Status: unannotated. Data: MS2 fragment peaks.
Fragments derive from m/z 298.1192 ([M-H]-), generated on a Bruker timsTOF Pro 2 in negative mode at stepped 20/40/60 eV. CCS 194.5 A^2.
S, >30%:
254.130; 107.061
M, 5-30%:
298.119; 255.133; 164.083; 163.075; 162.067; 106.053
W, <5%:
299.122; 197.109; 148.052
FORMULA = C16H17N3O3
SMILES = Cc1ncc(C(=O)N(C)Cc2ccc(C(=O)O)cc2)c(C)n1
